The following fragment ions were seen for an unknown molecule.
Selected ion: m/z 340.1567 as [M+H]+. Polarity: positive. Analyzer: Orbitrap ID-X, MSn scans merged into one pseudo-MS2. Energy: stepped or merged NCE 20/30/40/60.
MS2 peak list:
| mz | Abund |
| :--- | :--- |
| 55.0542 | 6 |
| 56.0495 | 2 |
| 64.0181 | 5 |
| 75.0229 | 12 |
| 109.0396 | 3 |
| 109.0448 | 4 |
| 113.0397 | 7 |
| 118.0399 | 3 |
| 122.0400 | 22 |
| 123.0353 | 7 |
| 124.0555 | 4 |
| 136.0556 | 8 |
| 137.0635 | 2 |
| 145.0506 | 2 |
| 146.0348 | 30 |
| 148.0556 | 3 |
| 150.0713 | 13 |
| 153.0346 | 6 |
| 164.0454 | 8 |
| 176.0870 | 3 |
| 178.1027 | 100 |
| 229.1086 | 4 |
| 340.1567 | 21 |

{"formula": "C18H18FN5O", "smiles": "O=C(NC1CCCN(c2ccccc2F)C1)c1cnn2cccnc12"}
